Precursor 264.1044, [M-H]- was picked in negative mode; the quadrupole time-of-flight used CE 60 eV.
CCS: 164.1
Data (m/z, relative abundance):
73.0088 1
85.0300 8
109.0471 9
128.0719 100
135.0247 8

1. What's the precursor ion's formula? C14H15FNO3-
2. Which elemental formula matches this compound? C14H16FNO3
3. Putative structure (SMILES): CC1(C(=O)O)CCN(C(=O)Cc2ccc(F)cc2)C1
